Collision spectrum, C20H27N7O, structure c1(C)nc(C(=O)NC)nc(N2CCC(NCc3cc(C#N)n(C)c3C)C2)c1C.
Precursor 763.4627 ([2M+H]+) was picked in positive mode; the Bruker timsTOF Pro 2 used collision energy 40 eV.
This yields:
> 30 %: 133.075 [C8H9N2+] 250.167 [C12H20N5O+] 382.236 [C20H28N7O+]
5–30 %: 248.153 [C12H18N5O+]
≤ 5 %: 251.165
Ion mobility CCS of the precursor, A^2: 273.2
